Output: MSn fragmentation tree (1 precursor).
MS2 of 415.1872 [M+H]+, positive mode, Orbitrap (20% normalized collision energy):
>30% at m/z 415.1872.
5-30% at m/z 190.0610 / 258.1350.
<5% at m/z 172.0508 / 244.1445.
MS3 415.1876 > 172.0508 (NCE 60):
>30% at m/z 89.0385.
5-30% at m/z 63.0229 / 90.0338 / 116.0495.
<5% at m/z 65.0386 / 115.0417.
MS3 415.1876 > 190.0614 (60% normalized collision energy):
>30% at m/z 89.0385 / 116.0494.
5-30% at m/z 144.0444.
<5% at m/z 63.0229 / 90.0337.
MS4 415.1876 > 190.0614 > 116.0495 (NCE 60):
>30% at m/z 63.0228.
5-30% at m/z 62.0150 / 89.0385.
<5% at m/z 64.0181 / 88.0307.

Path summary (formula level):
C23H23N6O2+ -(C14H17N3O)-> C9H6N3O+
C23H23N6O2+ -(C14H15N3)-> C9H8N3O2+ -(CH2N2O2)-> C8H6N+
FORMULA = C23H22N6O2
SMILES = O=C(Cc1c[nH]c2ccccc12)N1CCN(C(=O)c2cc(-c3ccncc3)n[nH]2)CC1
NAME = 2-(1H-INDOL-3-YL)-1-{4-[5-(PYRIDIN-4-YL)-1H-PYRAZOLE-3-CARBONYL]PIPERAZIN-1-YL}ETHAN-1-ONE
